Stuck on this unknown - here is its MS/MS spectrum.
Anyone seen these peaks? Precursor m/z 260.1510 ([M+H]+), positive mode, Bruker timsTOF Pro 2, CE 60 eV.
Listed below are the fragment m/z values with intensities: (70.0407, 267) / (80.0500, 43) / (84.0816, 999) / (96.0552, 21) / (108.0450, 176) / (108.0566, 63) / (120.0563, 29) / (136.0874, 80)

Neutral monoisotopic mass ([M+H]+): 260.1510 - 1.0073 = 259.1437 Da
For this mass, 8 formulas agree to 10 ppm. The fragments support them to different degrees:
C13H17N5O +1.6 ppm, 100%
C10H18FN5O2 -2.8 ppm, 100%
C11H22N3O2P -4.8 ppm, 98%
C12H22ClN3O -5.5 ppm, 83%
C12H21NO5 +6.8 ppm, 88%
Equal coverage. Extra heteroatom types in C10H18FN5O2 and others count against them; C13H17N5O stands (+1.6 ppm, RDBE 8).
Fragment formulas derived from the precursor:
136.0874 C7H10N3+, loss of C6H8N2O
108.0566 C5H6N3+, loss of C8H12N2O
108.0450 C6H6NO+, loss of C7H12N4
84.0816 C5H10N+, loss of C8H8N4O; tetrahydropyridinium (piperidine type)
70.0407 C2H4N3+, loss of C11H14N2O
Here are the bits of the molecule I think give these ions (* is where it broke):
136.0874 *CCCCC(*)c1nc[nH]n1
108.0566 *CCC(*)c1nc[nH]n1
108.0450 *C(=O)c1[nH]ccc1C
84.0816 *C1CCCCN1*
Identification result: 1-(3-methyl-1H-pyrrole-2-carbonyl)-2-(1H-1,2,4-triazol-3-yl)piperidine (C13H17N5O) with SMILES Cc1cc[nH]c1C(=O)N1CCCCC1c1nc[nH]n1.
